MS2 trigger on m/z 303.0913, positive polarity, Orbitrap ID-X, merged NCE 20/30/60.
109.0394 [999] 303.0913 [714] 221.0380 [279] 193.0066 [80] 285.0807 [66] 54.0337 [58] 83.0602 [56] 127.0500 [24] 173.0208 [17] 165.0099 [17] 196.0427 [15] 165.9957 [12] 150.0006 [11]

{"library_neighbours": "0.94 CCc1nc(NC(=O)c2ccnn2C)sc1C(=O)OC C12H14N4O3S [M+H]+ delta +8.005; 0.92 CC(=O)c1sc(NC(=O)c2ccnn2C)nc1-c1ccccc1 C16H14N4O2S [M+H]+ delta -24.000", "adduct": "[M+H]+", "candidate_formulas": "C12H8F2N8 (+0.1 ppm), C14H14N4O2S (+0.9 ppm), C9H15ClN8S (+3.7 ppm); 24 CHNOPSFCl formulas within 5 ppm", "formula": "C14H14N4O2S", "smiles": "CCOc1ccc2nc(NC(=O)c3ccnn3C)sc2c1"}
